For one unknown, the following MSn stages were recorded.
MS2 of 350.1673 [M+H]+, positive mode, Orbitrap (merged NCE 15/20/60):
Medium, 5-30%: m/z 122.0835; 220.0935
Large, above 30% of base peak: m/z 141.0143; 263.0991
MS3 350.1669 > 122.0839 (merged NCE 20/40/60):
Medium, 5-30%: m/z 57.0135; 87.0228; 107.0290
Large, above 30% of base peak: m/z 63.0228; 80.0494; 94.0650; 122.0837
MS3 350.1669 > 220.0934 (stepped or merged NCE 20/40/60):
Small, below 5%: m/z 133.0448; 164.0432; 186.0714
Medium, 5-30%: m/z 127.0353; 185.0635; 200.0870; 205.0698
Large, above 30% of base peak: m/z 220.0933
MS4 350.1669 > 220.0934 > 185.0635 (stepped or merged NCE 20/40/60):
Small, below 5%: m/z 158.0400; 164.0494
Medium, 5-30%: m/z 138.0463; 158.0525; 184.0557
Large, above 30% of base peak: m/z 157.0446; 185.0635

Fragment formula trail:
C18H22F2N3O2+ -(C11H12F2NO2)-> C7H10N2+
Q: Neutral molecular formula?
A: C18H21F2N3O2
Q: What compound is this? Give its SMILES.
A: Cn1cccc1C(CNC(=O)c1c(F)cccc1F)N1CCOCC1
